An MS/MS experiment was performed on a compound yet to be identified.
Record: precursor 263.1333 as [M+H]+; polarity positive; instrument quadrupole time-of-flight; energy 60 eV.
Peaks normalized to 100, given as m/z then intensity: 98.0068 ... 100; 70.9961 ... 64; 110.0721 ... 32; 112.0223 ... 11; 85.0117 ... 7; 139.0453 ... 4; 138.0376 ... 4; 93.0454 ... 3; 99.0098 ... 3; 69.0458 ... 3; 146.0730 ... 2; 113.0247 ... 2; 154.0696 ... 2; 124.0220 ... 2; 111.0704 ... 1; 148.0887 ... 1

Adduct [M+H]+ -> M = 263.1333 - 1.0073 = 262.1260 Da
Candidate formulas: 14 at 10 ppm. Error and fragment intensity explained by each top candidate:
C10H19FN4OS -1.3 ppm, 100%
C7H17F3N4O3 +2.9 ppm, 78%
C13H18N4S +3.1 ppm, 100%
C12H23ClN2S -3.9 ppm, 80%
C10H22N4S2 -9.8 ppm, 93%
Parsimony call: C13H18N4S (+3.1 ppm, RDBE 7) beats C10H19FN4OS, which covers the fragments equally but needs more heteroatom kinds.
The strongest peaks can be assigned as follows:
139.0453 C7H9NS+, loss of C6H10N3
138.0376 C7H8NS+, loss of C6H11N3
110.0721 C5H8N3+, loss of C8H11NS
98.0068 C4H4NS+, loss of C9H15N3
93.0454 C5H5N2+, loss of C8H14N2S
Substructure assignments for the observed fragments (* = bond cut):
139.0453 *c1csc(C(C)(C)C)n1
138.0376 *c1csc(C(C)(C)C)n1
110.0721 *Nc1ccnc(C)n1
98.0068 *Cc1csc(*)n1
Output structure C(Nc1ccnc(C)n1)c1csc(C(C)(C)C)n1, formula C13H18N4S.
